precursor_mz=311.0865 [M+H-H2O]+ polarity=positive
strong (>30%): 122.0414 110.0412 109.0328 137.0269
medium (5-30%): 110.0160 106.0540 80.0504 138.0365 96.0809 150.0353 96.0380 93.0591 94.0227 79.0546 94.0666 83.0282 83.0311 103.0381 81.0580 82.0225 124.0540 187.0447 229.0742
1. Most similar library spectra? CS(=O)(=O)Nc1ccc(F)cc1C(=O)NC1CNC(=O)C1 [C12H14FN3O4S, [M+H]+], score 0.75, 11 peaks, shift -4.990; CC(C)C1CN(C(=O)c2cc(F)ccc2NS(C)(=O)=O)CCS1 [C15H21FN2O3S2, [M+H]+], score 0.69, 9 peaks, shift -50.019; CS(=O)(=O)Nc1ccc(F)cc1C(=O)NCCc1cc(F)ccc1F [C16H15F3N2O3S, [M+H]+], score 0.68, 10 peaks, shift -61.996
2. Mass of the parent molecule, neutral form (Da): 328.0893
3. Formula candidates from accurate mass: C14H17FN2O4S (+1.5 ppm), C10H16F3N4O3P (-4.3 ppm), C16H15F3O4 (-7.5 ppm), C19H17ClO3 (+9.7 ppm); 75 CHNOPSFCl formulas within 10 ppm
4. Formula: C14H17FN2O4S
5. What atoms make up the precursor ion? C14H16FN2O3S+
6. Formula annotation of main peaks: 150.0353 C8H5FNO+, 122.0414 C7H5FN+, 110.0412 C6H5FN+, 96.0809 C6H10N+, 96.0380 C6H5F+
7. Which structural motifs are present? amide; alcohol; aniline nitrogen; sulfonamide; benzene ring; pyrrolidine; aryl fluoride
8. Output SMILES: CS(=O)(=O)Nc1ccc(F)cc1C(=O)N1CC(O)C2(CC2)C1
9. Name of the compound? N-(4-fluoro-2-{7-hydroxy-5-azaspiro[2.4]heptane-5-carbonyl}phenyl)methanesulfonamide
10. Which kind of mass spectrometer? Bruker timsTOF Pro 2
11. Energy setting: 60 eV
12. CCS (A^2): 167.0
